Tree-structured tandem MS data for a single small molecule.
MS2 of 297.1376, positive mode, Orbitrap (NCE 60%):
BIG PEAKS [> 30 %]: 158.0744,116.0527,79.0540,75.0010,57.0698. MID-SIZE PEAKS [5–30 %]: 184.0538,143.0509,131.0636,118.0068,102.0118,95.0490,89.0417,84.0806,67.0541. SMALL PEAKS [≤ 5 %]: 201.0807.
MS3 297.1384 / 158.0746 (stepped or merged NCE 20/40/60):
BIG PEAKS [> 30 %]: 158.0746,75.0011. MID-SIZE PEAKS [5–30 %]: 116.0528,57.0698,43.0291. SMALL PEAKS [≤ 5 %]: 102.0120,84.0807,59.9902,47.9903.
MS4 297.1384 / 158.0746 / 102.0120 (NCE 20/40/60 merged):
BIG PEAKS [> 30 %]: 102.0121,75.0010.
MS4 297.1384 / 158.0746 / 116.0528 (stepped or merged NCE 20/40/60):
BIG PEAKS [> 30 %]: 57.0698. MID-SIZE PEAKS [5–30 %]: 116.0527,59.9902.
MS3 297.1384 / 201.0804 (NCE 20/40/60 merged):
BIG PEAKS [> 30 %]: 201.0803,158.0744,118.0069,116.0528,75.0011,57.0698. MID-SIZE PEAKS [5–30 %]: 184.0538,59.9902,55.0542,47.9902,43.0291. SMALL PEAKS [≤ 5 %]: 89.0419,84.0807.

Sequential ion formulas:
C13H21N4O2S+, minus C7H9NO2 gives C6H12N3S+, minus C4H8 gives C2H4N3S+
C13H21N4O2S+, minus C7H9NO2 gives C6H12N3S+, minus CH2N2 gives C5H10NS+
C13H21N4O2S+, minus C6H8O gives C7H13N4OS+
Selected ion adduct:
[M+H]+
Neutral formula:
C13H20N4O2S
Putative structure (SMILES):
CC(C)(C)c1nsc(NC(=O)NC2C=CC(CO)C2)n1
Which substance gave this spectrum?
3-(3-tert-butyl-1,2,4-thiadiazol-5-yl)-1-[(1S,4R)-4-(hydroxymethyl)cyclopent-2-en-1-yl]urea
